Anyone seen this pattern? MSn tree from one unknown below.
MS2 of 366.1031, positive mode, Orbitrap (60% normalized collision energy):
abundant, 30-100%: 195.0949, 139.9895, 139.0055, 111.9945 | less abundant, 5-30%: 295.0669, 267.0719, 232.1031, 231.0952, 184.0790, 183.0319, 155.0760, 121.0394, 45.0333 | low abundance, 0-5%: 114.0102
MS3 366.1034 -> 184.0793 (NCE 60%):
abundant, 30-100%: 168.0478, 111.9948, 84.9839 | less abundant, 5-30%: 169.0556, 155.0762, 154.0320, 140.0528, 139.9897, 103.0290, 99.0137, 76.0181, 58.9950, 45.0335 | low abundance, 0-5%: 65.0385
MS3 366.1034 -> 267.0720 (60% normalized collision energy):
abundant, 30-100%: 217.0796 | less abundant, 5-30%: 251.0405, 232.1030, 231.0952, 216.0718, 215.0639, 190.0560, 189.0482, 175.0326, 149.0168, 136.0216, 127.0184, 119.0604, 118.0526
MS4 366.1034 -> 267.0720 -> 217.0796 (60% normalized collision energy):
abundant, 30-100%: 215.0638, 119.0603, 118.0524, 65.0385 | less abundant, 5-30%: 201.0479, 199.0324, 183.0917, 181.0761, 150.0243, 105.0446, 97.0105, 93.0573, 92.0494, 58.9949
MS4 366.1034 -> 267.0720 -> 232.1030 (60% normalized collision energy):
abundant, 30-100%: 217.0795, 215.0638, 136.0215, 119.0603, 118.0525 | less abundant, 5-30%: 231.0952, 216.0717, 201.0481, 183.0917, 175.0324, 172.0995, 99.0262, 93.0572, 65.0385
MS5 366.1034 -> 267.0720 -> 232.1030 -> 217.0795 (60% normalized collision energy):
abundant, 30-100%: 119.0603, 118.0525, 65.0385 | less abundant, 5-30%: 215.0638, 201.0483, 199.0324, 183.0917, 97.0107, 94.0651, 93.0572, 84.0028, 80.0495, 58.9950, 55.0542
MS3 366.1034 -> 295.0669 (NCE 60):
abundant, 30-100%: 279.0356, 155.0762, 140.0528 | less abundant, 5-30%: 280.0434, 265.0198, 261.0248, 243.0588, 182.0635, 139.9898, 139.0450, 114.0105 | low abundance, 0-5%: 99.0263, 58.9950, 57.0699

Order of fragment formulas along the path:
C17H21ClN3O2S+ -(C8H7ClN2O)-> C9H14NOS+
Q: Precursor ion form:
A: [M+H]+
Q: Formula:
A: C17H20ClN3O2S
Q: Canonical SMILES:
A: CC(C)(C)c1csc(C2CN(C(=O)c3ccncc3Cl)CCO2)n1
